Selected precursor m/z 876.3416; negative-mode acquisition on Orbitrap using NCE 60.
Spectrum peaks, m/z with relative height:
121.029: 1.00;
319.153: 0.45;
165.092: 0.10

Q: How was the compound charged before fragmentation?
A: [M+HCOO]-
Q: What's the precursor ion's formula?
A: C46H54NO16-
Q: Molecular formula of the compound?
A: C45H53NO14
Q: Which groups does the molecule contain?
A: ester; amide; ketone; alcohol; benzene ring
Q: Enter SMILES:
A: CC=C(C)C(=O)NC(c1ccccc1)C(O)C(=O)OC1CC2(O)C(OC(=O)c3ccccc3)C3C4(OC(C)=O)COC4CC(O)C3(C)C(=O)C(OC(C)=O)C(=C1C)C2(C)C
Q: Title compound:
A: Cephalomannine
Q: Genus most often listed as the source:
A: Taxus
